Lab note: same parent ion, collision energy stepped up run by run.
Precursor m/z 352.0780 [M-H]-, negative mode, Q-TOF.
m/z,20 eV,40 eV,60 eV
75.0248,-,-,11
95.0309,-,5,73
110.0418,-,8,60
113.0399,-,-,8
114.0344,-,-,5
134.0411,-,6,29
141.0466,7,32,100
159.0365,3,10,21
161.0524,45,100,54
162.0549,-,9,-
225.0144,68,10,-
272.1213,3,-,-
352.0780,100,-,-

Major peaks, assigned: 225.0144 C9H6FN2O2S-; 161.0524 C9H6FN2-; 159.0365 C9H4FN2-; 95.0309 C6H4F-
Write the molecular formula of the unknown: C15H16FN3O4S
Assigned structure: O=C(O)C1CCCCN1S(=O)(=O)c1cnn(-c2ccccc2F)c1
